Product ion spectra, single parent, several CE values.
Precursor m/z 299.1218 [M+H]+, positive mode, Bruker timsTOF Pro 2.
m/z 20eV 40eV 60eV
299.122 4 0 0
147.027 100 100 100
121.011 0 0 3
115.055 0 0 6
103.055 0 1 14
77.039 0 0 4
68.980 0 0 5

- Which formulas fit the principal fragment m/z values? 147.027 C9H7S+
- Give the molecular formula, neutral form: C17H18N2OS
- Deduced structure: OCCN(Cc1cccnc1)Cc1csc2ccccc12
